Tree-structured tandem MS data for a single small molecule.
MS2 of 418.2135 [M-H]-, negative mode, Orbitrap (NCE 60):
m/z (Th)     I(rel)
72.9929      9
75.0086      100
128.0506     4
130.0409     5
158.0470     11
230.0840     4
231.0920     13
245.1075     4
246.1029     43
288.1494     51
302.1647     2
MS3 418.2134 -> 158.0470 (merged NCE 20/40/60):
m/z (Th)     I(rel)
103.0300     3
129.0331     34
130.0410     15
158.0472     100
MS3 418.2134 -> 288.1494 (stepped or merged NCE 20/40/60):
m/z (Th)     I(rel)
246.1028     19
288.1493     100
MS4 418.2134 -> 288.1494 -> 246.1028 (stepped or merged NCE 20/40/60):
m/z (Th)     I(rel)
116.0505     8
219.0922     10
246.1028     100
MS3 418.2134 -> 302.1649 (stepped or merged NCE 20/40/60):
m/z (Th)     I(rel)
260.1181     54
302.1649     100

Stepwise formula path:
C25H28N3O3- -(C6H10O3)-> C19H18N3- -(C3H6)-> C16H12N3-
C25H28N3O3- -(C5H8O3)-> C20H20N3-
Neutral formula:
C25H29N3O3
Based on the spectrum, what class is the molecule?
Organonitrogen compounds / Amines
Structure, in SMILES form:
CC(C)N(CCCCOCC(=O)O)c1cnc(-c2ccccc2)c(-c2ccccc2)n1
